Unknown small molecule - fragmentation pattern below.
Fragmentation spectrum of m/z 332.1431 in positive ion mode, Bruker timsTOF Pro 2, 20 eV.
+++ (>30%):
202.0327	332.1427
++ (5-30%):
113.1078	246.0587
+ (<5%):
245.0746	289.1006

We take [M+H]+, so the intact neutral weighs 332.1431 - 1.0073 = 331.1358 Da.
Exam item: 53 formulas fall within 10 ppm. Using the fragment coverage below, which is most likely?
C15H15F2N7 +0.4 ppm, 100%
C10H21N9S2 -0.9 ppm, 100%
C17H21N3O2S +1.1 ppm, 100%
C13H21N3O7 -6.4 ppm, 100%
Candidates C17H21N3O2S and C15H15F2N7 explain the spectrum equally; C17H21N3O2S is correct (+1.1 ppm, RDBE 9).
Formulas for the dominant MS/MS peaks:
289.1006 C15H17N2O2S+, loss of C2H5N
202.0327 C11H8NOS+, loss of C6H14N2O
113.1078 C6H13N2+, loss of C11H9NO2S
The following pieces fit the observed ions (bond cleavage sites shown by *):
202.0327 *C(=O)c1ccc(-c2nc(C)cs2)cc1
113.1078 *CCN1CCN(*)CC1
All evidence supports C17H21N3O2S with the connectivity N1(CCO)CCN(C(=O)c2ccc(-c3nc(C)cs3)cc2)CC1.
